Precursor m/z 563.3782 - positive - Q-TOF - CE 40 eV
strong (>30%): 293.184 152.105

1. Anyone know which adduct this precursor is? [2M+Na]+
2. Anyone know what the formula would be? C14H26N2O3
3. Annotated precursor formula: C28H52N4NaO6+
4. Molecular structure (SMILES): CN(CC1(O)CCCC1)C(=O)NC1CCCOCC1
5. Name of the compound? 3-[(1-hydroxycyclopentyl)methyl]-3-methyl-1-(oxepan-4-yl)urea
